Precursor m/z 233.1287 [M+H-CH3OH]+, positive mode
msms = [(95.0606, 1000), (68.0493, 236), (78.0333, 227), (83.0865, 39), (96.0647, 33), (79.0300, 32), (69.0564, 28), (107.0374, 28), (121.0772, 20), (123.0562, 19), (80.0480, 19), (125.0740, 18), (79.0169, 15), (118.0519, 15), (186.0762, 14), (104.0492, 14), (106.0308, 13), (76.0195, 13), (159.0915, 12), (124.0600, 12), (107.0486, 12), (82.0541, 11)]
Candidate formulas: C14H20N2O3 (+0.9 ppm), C7H20N8OS (-1.7 ppm), C14H23ClF2 (+7.6 ppm); 12 CHNOPSFCl formulas within 10 ppm. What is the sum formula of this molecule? C14H20N2O3. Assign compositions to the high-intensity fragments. 95.0606 C5H7N2+, 78.0333 C5H4N+, 68.0493 C4H6N+. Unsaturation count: 6. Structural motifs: ester; amide; methoxy. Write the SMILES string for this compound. COC(=O)c1[nH]c(C)cc1NC(=O)CC1CCCC1. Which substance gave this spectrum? methyl 3-(2-cyclopentylacetamido)-5-methyl-1H-pyrrole-2-carboxylate. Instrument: Bruker timsTOF Pro 2. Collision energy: 60 eV. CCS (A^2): 154.7.
